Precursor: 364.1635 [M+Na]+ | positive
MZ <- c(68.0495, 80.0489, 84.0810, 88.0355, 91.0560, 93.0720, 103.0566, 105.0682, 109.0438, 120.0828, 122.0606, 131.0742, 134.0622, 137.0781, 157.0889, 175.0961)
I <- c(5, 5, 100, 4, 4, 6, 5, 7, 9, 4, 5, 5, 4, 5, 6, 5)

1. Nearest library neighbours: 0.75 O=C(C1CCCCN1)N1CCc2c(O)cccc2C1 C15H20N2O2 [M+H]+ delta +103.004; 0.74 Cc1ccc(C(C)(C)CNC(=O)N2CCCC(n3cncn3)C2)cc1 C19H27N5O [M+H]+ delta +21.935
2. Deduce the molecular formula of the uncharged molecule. C19H23N3O3
3. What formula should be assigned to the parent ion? C19H23N3NaO3+
4. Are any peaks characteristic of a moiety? 91.0560 = benzyl/tropylium
5. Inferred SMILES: COc1ccc(C2CCCCCN2C(=O)c2ccc(=O)n(C)n2)cc1
6. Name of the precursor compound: 6-[2-(4-methoxyphenyl)azepane-1-carbonyl]-2-methyl-2,3-dihydropyridazin-3-one
7. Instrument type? Bruker timsTOF Pro 2
8. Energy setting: 60 eV
9. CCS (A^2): 191.8
